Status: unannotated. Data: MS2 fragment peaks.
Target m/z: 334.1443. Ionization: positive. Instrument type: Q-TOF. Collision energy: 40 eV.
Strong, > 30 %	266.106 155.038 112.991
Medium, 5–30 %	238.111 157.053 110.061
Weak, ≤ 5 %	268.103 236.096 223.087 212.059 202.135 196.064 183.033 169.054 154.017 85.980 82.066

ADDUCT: [M+H]+
NEUTRAL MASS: 333.1356
PRECURSOR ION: C16H21ClN5O+
FRAGMENTS: 266.106 C13H17ClN3O+; 155.038 C7H8ClN2+; 112.991 C4H2ClN2+
FORMULA: C16H20ClN5O
RDBE: 9
GROUPS: amide, pyrrolidine, pyrazole, pyrimidine, aryl chloride
SMILES: CC(C)c1ncc(Cl)c(C(=O)N2CCCC2Cn2cccn2)n1
NAME: 5-chloro-2-(propan-2-yl)-4-{2-[(1H-pyrazol-1-yl)methyl]pyrrolidine-1-carbonyl}pyrimidine
